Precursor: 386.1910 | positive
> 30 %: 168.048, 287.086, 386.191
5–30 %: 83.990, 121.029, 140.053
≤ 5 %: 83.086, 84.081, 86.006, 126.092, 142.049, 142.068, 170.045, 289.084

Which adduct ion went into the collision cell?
[M+H]+
Candidate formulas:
C18H25F6NO (-0.8 ppm), C21H27N3O2S (+3.4 ppm), C13H31N5O4S2 (+5.1 ppm); 72 CHNOPSFCl formulas within 10 ppm
Anyone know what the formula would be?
C21H27N3O2S
Output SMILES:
CC1CCN(C(=O)c2ccc(NC(=O)c3cnc(C(C)(C)C)s3)cc2)CC1
Proper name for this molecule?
2-tert-butyl-N-[4-(4-methylpiperidine-1-carbonyl)phenyl]-1,3-thiazole-5-carboxamide
Instrument:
Bruker timsTOF Pro 2
Which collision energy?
20/40/60 eV combined
CCS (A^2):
210.5
